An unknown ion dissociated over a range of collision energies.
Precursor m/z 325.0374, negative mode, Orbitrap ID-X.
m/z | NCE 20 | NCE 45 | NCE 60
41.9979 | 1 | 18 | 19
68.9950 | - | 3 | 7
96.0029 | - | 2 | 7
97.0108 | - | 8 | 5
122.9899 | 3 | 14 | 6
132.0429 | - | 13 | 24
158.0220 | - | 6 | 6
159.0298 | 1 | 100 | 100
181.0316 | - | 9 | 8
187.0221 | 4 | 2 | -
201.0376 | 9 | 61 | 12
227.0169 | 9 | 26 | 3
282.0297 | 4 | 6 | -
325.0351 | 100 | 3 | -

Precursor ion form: [M-H]-. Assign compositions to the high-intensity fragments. 227.0169 C8H2F3N4O-; 122.9899 C6H3OS-; 41.9979 CNO-. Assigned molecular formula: C13H9F3N4OS. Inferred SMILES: O=C(Cc1cccs1)Nc1cnc2cc(C(F)(F)F)nn2c1.
